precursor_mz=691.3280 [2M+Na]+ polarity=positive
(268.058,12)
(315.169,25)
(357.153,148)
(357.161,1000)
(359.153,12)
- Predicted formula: C18H23FN2O3
- Identify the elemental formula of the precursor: C36H46F2N4NaO6+
- Instrument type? Bruker timsTOF Pro 2
- CE: 40 eV
- Collision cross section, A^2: 249.5
